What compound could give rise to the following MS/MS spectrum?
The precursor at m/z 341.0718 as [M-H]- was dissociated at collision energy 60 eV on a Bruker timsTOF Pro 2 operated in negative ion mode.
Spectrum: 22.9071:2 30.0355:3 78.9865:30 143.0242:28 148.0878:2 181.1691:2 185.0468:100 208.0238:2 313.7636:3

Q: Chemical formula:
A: C16H14N4O3S
Q: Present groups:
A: amide; benzene ring
Q: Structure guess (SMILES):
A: CS(=O)(=O)c1cccc(C(=O)Nc2cccc(-c3nnc[nH]3)c2)c1
